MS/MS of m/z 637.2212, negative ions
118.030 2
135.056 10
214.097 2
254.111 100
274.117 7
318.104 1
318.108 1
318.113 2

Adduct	[2M-H]-
Formula	C13H16F3N3O3
Name	1-[2-(3,5-dimethyl-1H-pyrazol-1-yl)acetyl]-3-(trifluoromethyl)pyrrolidine-3-carboxylic acid
Smiles	OC(=O)C1(C(F)(F)F)CCN(C(=O)Cn2nc(C)cc2C)C1
Instrument	Bruker timsTOF Pro 2
Collision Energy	40 eV
Ccs	233.9
